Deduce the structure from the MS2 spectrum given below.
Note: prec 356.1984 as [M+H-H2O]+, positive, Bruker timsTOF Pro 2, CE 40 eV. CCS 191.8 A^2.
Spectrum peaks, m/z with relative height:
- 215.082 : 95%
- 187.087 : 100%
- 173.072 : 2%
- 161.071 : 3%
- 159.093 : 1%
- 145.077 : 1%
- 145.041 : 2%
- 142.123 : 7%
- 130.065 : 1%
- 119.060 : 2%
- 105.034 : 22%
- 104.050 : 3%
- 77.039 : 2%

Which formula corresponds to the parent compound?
C20H27N3O4
Structure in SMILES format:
CN(C)C(=O)C1CCC(CNC(=O)C2CCCN2C(=O)c2ccccc2)O1
